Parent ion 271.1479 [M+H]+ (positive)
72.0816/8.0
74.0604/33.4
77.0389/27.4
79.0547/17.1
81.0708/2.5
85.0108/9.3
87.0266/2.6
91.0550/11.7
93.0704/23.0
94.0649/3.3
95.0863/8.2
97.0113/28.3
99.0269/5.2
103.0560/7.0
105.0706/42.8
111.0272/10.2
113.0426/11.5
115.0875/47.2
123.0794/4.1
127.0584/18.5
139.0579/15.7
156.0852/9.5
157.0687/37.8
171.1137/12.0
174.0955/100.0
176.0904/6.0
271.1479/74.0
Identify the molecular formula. C13H22N2O2S
What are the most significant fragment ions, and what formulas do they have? 174.0955 C8H16NOS+, 115.0875 C5H11N2O+, 105.0706 C8H9+
Top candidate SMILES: O=C(NCC1CC1)NC1CCOC2(CCSC2)C1
Instrument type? Bruker timsTOF Pro 2
CE: 20/40/60 eV combined
Collision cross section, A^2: 164.1
